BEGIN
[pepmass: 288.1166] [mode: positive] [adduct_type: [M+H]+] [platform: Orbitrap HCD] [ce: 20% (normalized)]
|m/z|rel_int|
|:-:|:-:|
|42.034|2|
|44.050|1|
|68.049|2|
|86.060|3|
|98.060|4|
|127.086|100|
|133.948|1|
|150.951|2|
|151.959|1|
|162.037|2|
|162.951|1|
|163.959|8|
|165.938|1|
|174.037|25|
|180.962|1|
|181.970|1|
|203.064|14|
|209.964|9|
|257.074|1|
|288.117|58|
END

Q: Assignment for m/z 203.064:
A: C11H11N2S+
Q: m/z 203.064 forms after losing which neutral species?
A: C4H7NO
Q: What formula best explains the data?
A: C15H17N3OS
Q: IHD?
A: 9
Q: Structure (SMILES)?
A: CNC(=O)C1CN(Cc2nc(-c3ccccc3)cs2)C1
